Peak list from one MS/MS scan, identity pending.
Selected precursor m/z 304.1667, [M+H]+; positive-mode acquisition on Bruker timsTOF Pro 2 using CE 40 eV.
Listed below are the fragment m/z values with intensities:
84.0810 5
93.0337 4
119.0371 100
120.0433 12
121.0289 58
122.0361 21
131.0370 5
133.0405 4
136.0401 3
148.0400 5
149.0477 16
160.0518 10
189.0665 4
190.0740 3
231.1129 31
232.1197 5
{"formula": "C16H21N3O3", "smiles": "CCCCC(=O)Nc1nonc1-c1ccc(OC(C)C)cc1"}
